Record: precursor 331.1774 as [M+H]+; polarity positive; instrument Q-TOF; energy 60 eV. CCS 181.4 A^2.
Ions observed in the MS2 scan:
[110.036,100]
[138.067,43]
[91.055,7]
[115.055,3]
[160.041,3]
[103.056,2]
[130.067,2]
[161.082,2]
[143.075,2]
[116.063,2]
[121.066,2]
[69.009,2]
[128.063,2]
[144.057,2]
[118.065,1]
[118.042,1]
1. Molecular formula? C17H22N4O3
2. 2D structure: CCn1nc(C)c(C(=O)N2CCOC(c3cccc(OC)c3)C2)n1
